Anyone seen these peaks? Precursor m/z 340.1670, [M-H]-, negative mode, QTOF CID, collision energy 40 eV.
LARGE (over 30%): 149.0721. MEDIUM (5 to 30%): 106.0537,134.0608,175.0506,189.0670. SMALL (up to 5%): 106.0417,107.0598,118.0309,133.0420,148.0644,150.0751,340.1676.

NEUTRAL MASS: 341.1739
PRECURSOR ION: C19H22N3O3-
FRAGMENTS: 189.0670 C10H9N2O2-; 175.0506 C9H7N2O2-; 149.0721 C8H9N2O-; 134.0608 C8H8NO-; 106.0537 C6H6N2-
FORMULA: C19H23N3O3
GROUPS: amide; methoxy; tertiary amine; benzene ring
SMILES: COc1ccc(CN(C)CC(=O)Nc2ccc(NC(C)=O)cc2)cc1
NAME: N-(4-acetamidophenyl)-2-{[(4-methoxyphenyl)methyl](methyl)amino}acetamide
